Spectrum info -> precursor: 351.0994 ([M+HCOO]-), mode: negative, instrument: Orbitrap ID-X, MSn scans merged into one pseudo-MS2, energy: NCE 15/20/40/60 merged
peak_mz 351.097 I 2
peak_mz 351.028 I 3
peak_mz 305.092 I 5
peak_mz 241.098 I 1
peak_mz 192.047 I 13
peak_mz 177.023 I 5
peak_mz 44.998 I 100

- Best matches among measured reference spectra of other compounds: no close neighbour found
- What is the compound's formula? C15H15FN2O4
- Annotated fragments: 192.047 C10H7FNO2-; 177.023 C9H4FNO2-; 44.998 CHO2-
- Precursor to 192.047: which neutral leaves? C6H9NO4
- Identify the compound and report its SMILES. Cn1cc(C(=O)O)c(=O)c2cc(F)c(N3CCOCC3)cc21
